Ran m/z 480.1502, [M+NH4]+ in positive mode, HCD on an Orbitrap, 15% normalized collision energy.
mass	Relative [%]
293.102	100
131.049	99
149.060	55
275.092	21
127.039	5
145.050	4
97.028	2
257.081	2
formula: C22H22O11
smiles: O=C(C=Cc1ccccc1)OCC1OC(OC(=O)c2cc(O)c(O)c(O)c2)C(O)C(O)C1O
name: 1-O-Galloyl-6-O-cinnamoylglucose
